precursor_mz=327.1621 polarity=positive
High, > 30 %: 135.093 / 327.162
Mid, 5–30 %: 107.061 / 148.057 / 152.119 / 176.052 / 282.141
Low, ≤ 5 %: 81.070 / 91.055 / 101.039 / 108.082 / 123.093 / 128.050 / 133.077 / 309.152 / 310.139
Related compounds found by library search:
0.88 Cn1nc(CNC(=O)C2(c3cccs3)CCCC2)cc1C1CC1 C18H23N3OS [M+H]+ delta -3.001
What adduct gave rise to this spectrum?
[M+H]+
Neutral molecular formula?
C18H19FN4O
Identify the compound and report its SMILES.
C1CCc2n[nH]c(CNC(=O)Cc3c[nH]c4cc(F)ccc34)c2C1
Structure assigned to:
2-(6-fluoro-1H-indol-3-yl)-N-[(4,5,6,7-tetrahydro-2H-indazol-3-yl)methyl]acetamide
Instrument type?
Bruker timsTOF Pro 2
Energy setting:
20/40/60 eV combined
Collision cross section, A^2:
180.1
